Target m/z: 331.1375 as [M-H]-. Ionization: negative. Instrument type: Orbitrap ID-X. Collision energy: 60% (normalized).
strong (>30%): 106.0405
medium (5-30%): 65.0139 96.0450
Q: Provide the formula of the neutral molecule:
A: C17H18F2N4O
Q: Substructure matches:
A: amide, secondary amine, benzene ring, piperidine, pyrazole, aryl fluoride
Q: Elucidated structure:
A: C(=O)(C1NCc2[nH]ncc21)N1CCC(c2cccc(F)c2F)CC1
